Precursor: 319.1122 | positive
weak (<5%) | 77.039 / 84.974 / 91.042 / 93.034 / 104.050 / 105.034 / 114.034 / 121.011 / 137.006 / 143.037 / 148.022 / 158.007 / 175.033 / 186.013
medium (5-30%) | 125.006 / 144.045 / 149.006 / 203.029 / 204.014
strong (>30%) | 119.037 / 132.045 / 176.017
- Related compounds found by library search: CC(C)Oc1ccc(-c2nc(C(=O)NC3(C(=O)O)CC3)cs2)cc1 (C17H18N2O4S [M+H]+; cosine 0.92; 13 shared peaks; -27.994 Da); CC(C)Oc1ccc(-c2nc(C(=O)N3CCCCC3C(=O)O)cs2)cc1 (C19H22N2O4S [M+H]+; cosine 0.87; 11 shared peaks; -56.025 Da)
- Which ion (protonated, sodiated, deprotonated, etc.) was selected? [M+H]+
- So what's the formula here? C16H18N2O3S
- Structure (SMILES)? CC1CCOCCN1C(=O)c1csc(-c2ccc(O)cc2)n1
- MS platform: Bruker timsTOF Pro 2
- Collision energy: 60 eV
- CCS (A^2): 175.6
